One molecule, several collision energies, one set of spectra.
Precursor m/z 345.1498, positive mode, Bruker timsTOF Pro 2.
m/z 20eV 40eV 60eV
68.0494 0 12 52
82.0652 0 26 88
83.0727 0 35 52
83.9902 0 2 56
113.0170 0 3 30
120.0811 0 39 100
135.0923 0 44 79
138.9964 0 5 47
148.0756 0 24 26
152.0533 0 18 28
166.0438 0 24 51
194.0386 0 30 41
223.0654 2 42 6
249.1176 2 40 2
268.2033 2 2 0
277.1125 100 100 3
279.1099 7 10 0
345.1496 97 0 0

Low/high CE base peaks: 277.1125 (C13H17N4OS+) / 120.0811 (C8H10N+).
- Which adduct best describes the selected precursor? [M+H]+
- Elemental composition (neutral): C16H20N6OS
- Identify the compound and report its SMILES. CCc1nn2c(=O)cc(CN3CCCC3Cn3cccn3)nc2s1
- Putative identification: 2-ethyl-7-({2-[(1H-pyrazol-1-yl)methyl]pyrrolidin-1-yl}methyl)-5H-[1,3,4]thiadiazolo[3,2-a]pyrimidin-5-one
